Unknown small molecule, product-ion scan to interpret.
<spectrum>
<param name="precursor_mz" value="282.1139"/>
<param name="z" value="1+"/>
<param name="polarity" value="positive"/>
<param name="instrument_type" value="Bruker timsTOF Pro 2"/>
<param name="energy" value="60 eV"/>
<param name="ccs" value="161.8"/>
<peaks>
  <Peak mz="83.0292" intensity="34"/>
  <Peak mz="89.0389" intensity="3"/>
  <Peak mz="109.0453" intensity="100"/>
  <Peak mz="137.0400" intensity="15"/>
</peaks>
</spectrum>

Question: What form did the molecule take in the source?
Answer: [M+H]+
Question: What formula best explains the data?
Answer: C14H16FNO4
Question: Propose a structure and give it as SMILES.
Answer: Cc1cc(F)ccc1C(=O)N1CCC(O)(C(=O)O)CC1
Question: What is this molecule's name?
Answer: 1-(4-fluoro-2-methylbenzoyl)-4-hydroxypiperidine-4-carboxylic acid
